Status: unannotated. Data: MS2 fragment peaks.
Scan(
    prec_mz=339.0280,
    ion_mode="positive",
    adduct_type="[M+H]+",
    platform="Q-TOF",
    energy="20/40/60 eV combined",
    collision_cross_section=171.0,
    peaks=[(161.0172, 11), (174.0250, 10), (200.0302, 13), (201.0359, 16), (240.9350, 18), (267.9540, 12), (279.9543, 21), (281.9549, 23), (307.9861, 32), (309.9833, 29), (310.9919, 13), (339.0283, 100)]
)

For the [M+H]+ case the neutral comes to 339.0280 - 1.0073 = 338.0207 Da.
Allowing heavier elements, C13H15BrN4S fits at +1.9 ppm (RDBE 8).
Breaking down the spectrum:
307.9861 C12H11BrN3S+, loss of methylamine (CH5N)
279.9543 C10H7BrN3S+, loss of C3H9N
267.9540 C9H7BrN3S+, loss of C4H9N
201.0359 C10H7N3S+, loss of C3H9BrN
174.0250 C9H6N2S+, loss of C4H10BrN2
161.0172 C8H5N2S+, loss of C5H11BrN2
Structural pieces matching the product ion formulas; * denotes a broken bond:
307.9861 *C1CCN(c2ccc(-c3ccc(Br)s3)nn2)C1
161.0172 *c1ccc(-c2ccc(*)s2)nn1
Here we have 1-[6-(5-bromothiophen-2-yl)pyridazin-3-yl]-N-methylpyrrolidin-3-amine, C13H15BrN4S, whose SMILES is CNC1CCN(c2ccc(-c3ccc(Br)s3)nn2)C1.
